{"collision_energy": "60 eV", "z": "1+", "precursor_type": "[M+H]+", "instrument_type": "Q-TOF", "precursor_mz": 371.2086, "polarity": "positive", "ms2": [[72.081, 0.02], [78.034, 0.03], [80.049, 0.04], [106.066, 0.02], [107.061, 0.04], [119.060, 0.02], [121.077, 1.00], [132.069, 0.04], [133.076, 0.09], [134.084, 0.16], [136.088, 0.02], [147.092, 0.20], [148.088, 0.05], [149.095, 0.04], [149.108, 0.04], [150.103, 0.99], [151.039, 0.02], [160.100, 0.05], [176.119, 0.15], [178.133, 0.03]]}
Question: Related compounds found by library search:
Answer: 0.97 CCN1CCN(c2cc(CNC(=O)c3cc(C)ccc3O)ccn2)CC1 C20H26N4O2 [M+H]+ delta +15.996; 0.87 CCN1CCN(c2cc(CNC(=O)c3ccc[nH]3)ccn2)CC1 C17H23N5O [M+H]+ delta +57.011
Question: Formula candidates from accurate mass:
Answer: C20H26N4O3 (+2.2 ppm), C13H23FN10O2 (+6.4 ppm), C25H26N2O (-8.6 ppm), C20H31FO3S (+9.5 ppm); 56 CHNOPSFCl formulas within 10 ppm
Question: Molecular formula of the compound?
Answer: C20H26N4O3
Question: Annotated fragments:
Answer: 176.119 C10H14N3+, 150.103 C8H12N3+, 147.092 C9H11N2+, 134.084 C8H10N2+, 121.077 C7H9N2+
Question: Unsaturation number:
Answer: 10
Question: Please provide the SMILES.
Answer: CCN1CCN(c2cc(CNC(=O)c3cc(OC)ccc3O)ccn2)CC1
